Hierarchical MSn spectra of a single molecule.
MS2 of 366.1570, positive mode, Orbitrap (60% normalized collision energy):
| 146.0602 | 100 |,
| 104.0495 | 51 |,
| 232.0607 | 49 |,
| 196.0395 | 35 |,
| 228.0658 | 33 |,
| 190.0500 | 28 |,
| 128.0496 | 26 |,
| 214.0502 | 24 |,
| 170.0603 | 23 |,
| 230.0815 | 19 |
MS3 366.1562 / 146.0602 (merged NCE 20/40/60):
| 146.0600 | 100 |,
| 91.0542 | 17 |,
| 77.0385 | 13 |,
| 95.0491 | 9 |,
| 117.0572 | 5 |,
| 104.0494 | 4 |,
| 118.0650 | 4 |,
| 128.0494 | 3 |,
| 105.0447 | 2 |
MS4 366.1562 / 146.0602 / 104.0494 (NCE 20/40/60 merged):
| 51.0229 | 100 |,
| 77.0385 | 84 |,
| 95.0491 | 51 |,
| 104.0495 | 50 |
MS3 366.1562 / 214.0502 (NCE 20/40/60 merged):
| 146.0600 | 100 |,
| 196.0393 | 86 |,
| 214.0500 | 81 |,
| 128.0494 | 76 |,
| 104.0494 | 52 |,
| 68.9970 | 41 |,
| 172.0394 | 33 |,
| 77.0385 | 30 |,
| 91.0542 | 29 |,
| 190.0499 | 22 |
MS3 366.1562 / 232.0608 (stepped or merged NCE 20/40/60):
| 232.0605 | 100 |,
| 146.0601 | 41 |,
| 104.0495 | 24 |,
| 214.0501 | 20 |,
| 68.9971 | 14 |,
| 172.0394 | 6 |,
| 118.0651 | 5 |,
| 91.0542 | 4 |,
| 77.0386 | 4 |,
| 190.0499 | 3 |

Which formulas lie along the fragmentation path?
C19H20N5O3+, minus C7H12N4 gives C12H8NO3+
- Ion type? [M+H]+
- What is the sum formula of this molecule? C19H19N5O3
- Candidate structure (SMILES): COc1cc(=O)n(-c2ccccc2)cc1C(=O)N1CCC(n2nccn2)C1
